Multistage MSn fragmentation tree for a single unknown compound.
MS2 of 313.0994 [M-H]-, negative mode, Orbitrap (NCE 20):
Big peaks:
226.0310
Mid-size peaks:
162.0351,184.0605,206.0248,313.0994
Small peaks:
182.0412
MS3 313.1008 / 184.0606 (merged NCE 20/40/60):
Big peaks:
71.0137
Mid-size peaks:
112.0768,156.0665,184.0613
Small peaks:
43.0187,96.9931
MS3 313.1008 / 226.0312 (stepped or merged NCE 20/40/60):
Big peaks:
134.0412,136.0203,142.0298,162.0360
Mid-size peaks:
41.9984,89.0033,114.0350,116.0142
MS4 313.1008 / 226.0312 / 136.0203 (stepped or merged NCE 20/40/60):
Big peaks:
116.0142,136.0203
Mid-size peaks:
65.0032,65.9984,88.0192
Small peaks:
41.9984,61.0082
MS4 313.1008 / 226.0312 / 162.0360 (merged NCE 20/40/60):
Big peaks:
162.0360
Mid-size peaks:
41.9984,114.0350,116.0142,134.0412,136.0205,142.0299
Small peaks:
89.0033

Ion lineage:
C14H15F2N2O4-, minus C6H5F2N gives C8H10NO4-
{"formula": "C14H16F2N2O4", "smiles": "O=C(CC(C(=O)O)N1CCOCC1)Nc1ccc(F)cc1F"}
